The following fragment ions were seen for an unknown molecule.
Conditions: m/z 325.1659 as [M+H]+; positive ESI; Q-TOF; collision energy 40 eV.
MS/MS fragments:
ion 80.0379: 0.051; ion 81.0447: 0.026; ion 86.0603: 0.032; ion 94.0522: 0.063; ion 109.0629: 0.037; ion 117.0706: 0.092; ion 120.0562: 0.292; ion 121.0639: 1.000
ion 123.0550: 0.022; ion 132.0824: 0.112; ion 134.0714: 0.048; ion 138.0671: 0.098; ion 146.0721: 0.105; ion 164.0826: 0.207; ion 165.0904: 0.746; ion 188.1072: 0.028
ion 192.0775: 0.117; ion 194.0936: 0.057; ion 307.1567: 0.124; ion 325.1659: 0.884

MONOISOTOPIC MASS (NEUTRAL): 324.1586
Precursor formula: C18H21N4O2+
Which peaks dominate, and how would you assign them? 307.1567 C18H19N4O+; 192.0775 C9H10N3O2+; 164.0826 C8H10N3O+; 132.0824 C9H10N+; 120.0562 C6H6N3+
State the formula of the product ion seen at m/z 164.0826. C8H10N3O+
Neutral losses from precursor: H2O (water) to 307.1567
Which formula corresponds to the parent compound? C18H20N4O2
Note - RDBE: 11
Moieties: amide, alcohol, aniline nitrogen, benzene ring, pyrrolidine, pyrimidine
SMILES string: CC1c2ccccc2CN1C(=O)C1CC(O)CN1c1ccncn1
